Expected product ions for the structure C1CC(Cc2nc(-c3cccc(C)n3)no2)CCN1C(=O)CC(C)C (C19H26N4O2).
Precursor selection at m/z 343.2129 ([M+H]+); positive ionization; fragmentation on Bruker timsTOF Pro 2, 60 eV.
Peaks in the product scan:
ms2 = [(82.0656,100),(134.0720,70),(92.0497,50),(119.0609,17),(80.0498,10),(83.0492,8),(135.0556,6),(126.0923,3)]
CCS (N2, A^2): 177.2
